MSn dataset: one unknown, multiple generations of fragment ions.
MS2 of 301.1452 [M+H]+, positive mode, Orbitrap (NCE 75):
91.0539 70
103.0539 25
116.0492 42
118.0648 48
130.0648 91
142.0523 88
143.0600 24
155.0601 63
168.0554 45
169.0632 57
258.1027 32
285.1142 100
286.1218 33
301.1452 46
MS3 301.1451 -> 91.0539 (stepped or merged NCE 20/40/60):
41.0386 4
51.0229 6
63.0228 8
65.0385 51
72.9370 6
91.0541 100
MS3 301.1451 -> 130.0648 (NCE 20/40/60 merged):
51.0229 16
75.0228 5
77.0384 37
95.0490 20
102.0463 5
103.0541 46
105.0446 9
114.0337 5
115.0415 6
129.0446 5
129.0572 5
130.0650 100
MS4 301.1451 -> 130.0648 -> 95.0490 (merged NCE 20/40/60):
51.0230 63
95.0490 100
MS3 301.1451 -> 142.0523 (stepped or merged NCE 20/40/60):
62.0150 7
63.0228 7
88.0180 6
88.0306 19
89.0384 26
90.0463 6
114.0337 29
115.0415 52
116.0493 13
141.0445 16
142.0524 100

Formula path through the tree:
C19H17N4+ -(C12H10N4)-> C7H7+
1. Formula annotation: C19H16N4
2. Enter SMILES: Cc1ccc(-n2c(C)nc3ncnc(-c4ccccc4)c32)cc1
